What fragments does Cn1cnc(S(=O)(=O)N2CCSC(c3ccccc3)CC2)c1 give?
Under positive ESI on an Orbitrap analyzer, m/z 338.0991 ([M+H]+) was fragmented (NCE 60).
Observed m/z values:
MAJOR: 88.0211, 117.0694, 163.0169 | MODERATE: 42.0337, 59.9899, 61.0104, 95.0599, 115.0538, 130.0191, 174.0330 | MINOR: 91.0538, 97.0392
